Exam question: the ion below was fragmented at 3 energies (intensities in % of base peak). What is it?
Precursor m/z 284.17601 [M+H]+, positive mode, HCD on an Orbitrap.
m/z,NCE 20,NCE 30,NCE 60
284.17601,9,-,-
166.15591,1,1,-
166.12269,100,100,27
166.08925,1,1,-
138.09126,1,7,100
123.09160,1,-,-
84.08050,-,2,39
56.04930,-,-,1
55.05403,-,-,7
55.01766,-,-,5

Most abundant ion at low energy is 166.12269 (C10H16NO+); at high energy it is 138.09126 (C8H12NO+).
{"fragments": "166.12269 C10H16NO+, 138.09126 C8H12NO+, 84.08050 C5H10N+", "formula": "C17H21N3O", "smiles": "O=C(C1CCC1)N1CCCC1Cn1cnc2ccccc21"}
